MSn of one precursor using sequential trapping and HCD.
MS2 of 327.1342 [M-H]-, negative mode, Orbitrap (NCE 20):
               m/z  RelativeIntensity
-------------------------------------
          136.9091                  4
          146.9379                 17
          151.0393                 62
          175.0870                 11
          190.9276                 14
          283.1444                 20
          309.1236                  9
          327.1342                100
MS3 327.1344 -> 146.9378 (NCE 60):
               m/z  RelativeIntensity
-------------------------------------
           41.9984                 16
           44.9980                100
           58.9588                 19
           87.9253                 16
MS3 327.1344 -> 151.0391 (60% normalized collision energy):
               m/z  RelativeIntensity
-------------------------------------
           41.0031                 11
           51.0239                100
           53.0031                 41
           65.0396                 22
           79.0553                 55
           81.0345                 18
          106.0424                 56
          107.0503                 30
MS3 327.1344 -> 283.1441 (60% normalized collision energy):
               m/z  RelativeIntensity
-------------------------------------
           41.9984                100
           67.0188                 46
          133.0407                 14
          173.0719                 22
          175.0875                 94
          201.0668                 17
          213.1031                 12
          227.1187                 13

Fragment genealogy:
C18H19N2O4- -(C10H12N2O)-> C8H7O3-
C18H19N2O4- -(CO2)-> C17H19N2O2-
Which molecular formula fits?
C18H20N2O4
Molecular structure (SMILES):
O=C(O)C1CC=CCC1C(=O)Nc1ccc(N2CCCC2=O)cc1
